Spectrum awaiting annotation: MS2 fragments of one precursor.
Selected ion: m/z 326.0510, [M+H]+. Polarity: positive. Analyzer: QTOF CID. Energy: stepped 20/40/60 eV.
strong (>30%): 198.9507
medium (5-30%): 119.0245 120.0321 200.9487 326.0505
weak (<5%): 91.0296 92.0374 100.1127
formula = C13H16BrN3O2
smiles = C=C(C)CN(CC)C(=O)C(=O)Nc1cncc(Br)c1
